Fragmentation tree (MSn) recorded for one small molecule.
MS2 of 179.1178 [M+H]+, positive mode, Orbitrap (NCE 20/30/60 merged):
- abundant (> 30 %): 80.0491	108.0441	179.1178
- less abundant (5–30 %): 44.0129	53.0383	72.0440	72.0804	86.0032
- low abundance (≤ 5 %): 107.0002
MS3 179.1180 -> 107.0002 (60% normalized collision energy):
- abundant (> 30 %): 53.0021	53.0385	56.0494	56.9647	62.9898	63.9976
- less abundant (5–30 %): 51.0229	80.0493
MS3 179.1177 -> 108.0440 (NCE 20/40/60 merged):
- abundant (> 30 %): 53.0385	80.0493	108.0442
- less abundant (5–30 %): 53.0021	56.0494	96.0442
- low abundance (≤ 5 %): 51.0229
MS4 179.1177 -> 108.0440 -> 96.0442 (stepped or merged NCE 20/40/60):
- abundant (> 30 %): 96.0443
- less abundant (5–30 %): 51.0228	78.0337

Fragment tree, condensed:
C10H15N2O+ -(C4H9N)-> C6H6NO+ -(C)-> C5H6NO+
Question: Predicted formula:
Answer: C10H14N2O
Question: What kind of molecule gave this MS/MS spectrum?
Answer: Pyridines and derivatives / Pyridinecarboxylic acids and derivatives
Question: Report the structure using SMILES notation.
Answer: CCN(CC)C(=O)c1cccnc1
Question: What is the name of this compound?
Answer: Nikethamide
